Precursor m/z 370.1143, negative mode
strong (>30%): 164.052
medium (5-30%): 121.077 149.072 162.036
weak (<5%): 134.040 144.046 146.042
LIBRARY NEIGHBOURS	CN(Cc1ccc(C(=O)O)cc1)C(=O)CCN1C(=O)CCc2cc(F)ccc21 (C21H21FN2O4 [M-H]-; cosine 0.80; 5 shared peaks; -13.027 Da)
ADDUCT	[M+Cl]-
FORMULA	C17H19F2N3O2
RDBE	9
SMILES	C1OCCC1(NC(=O)CCc1cccc(F)c1F)c1nc(C)c[nH]1
INSTRUMENT	Bruker timsTOF Pro 2
COLLISION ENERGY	40 eV
CCS	183.4
